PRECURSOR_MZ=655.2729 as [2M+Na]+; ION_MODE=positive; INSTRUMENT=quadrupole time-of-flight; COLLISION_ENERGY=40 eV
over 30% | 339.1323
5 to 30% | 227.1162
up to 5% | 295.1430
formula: C17H20N2O4
groups: carboxylic acid; amide; lactam; benzene ring
smiles: C1CC1(C(=O)O)C(=O)NCc1ccccc1CN1CCCC1=O
